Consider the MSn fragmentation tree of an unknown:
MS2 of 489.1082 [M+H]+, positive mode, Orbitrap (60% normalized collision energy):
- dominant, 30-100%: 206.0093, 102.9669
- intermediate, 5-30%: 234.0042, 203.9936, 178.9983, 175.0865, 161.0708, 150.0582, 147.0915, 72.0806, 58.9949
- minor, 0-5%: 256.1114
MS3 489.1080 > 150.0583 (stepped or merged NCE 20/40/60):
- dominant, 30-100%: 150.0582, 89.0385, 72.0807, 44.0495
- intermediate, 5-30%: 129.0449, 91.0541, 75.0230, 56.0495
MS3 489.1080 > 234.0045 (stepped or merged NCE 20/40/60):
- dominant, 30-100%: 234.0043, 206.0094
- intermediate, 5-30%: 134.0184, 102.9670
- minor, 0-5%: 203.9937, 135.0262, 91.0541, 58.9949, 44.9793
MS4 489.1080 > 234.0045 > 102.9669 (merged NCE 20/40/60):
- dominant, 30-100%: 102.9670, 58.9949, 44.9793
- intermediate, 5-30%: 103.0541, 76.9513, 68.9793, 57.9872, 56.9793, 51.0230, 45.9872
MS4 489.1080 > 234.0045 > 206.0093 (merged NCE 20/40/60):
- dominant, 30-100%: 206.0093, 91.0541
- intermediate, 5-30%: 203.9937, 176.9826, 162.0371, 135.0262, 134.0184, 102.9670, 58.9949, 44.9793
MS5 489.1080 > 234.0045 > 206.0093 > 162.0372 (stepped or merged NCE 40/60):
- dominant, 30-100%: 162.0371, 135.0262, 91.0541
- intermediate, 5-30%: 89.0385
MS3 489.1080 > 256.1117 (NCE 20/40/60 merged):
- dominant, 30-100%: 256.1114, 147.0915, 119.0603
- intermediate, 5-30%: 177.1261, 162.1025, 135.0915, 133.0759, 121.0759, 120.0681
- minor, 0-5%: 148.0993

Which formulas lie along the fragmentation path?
C22H25N4O3S3+ -(C17H13N3OS2)-> C5H12NO2S+
C22H25N4O3S3+ -(C11H17N3O2S)-> C11H8NOS2+ -(CO)-> C10H8NS2+ -(CS)-> C9H8NS+
C22H25N4O3S3+ -(C11H7NOS2)-> C11H18N3O2S+
Provide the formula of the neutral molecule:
C22H24N4O3S3
In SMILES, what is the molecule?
CS(=O)(=O)N1CCN(c2ccccc2NC(=O)CSc2nc(-c3ccccc3)cs2)CC1
